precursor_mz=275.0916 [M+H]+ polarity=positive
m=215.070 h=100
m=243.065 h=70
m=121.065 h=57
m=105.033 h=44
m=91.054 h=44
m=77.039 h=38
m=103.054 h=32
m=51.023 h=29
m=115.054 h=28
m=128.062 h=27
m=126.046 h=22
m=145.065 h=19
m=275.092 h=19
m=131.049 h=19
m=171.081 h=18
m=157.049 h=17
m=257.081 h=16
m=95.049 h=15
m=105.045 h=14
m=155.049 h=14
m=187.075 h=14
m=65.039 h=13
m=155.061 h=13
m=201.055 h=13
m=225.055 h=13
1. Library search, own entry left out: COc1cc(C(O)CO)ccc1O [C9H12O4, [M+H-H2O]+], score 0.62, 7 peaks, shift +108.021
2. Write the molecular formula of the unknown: C15H14O5
3. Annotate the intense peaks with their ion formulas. 243.065 C14H11O4+, 215.070 C13H11O3+, 121.065 C8H9O+, 105.033 C7H5O+, 103.054 C8H7+, 91.054 C7H7+, 77.039 C6H5+, 51.023 C4H3+
4. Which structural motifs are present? lactone, methoxy, benzene ring, epoxide
5. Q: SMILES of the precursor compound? COC1=CC(=O)OC1=C(OC)C1OC1c1ccccc1
6. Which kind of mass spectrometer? Orbitrap ID-X, MSn scans merged into one pseudo-MS2
7. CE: stepped or merged NCE 20/30/40/60
